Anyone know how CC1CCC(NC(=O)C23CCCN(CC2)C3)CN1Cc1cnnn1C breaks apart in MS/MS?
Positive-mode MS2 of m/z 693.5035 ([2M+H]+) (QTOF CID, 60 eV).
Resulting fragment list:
#|m/z|Rel. Int.|label
1|347.2553|1.00|C18H31N6O+
2|319.2494|0.04|
3|288.2062|0.03|
4|264.2077|0.26|C15H26N3O+
5|165.1402|0.02|C10H17N2+
6|138.0910|0.04|C8H12NO+
7|134.0965|0.04|
8|110.0968|0.22|C7H12N+
Collision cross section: 258.4
